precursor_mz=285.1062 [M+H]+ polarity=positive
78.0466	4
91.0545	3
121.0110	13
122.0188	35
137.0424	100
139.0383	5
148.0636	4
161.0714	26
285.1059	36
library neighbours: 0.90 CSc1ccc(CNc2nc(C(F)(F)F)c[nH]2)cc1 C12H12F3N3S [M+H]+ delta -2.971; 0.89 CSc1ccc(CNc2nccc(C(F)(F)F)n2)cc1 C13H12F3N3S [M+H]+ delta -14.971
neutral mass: 284.0983
formula: C16H16N2OS
precursor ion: C16H17N2OS+
fragments: 161.0714 C9H9N2O+; 137.0424 C8H9S+; 122.0188 C7H6S+
smiles: CSc1ccc(CNc2ccc3c(c2)C(=O)NC3)cc1
instrument: Bruker timsTOF Pro 2
collision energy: stepped 20/40/60 eV
ccs: 172.1
